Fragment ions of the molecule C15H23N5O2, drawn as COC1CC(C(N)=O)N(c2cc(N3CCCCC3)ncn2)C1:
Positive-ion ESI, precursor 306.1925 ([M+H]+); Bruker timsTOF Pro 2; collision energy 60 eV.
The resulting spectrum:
strong (>30%): 229.145 161.083
medium (5-30%): 148.076 119.054 146.072 203.130 173.083 134.069 175.099 217.145 191.129 177.126 117.046 147.070 163.109 162.090 92.050 261.171 174.091
CCS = 174.2
